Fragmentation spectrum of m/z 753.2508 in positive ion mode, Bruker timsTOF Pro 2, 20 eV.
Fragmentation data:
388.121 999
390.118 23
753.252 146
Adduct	[2M+Na]+
Neutral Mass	365.1310
Formula	C19H19N5OS
Precursor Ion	C38H38N10NaO2S2+
Fragments	388.121 C19H19N5NaOS+
